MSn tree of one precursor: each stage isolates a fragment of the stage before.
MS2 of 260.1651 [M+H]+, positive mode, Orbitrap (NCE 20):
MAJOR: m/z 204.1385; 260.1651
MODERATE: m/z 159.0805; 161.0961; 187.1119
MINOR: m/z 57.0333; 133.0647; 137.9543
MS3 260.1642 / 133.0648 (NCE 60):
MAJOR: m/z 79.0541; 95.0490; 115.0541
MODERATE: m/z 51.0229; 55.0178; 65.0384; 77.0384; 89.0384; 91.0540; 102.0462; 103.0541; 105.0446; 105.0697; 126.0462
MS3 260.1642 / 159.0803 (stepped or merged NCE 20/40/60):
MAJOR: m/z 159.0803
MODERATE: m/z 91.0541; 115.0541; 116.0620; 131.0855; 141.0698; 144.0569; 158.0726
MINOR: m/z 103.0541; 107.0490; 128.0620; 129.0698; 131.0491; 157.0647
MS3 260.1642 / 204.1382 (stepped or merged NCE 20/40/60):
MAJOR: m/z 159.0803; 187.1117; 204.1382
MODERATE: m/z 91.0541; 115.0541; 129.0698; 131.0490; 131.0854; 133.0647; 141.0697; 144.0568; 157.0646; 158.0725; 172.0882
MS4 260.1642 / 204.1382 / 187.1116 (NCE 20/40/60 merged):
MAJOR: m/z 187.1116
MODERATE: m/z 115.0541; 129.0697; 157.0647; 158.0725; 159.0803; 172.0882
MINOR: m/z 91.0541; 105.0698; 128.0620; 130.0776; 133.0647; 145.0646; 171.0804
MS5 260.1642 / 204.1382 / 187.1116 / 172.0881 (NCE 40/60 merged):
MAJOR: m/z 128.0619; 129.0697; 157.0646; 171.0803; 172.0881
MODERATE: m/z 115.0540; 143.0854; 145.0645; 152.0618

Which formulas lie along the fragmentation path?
C16H22NO2+, minus C7H13NO gives C9H9O+
C16H22NO2+, minus C5H11NO gives C11H11O+
C16H22NO2+, minus C3H4O gives C13H18NO+, minus H3N gives C13H15O+, minus CH3 gives C12H12O+
Elemental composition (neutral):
C16H21NO2
What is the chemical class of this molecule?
Indanes
Propose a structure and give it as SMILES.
CCC(=O)NCCC1CCc2ccc3c(c21)CCO3
Compound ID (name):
Ramelteon
